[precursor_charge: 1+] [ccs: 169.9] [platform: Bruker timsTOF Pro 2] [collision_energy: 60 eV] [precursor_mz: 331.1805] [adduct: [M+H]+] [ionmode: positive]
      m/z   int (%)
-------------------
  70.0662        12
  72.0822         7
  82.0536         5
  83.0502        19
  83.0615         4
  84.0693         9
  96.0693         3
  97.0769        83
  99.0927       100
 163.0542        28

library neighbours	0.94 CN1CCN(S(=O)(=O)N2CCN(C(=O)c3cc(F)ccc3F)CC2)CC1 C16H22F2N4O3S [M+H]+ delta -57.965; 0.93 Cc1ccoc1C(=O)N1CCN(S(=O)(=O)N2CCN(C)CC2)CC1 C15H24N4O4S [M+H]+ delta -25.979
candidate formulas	C14H26N4O3S (+2.0 ppm), C13H28ClFN2O4 (+3.2 ppm), C14H26F4N2S (-6.2 ppm); 36 CHNOPSFCl formulas within 10 ppm
formula	C14H26N4O3S
fragments	99.0927 C5H11N2+, 97.0769 C5H9N2+, 83.0502 C5H7O+
smiles	C1CN(S(=O)(=O)N2CCN(C(=O)C3CC3C)CC2)CCN1C
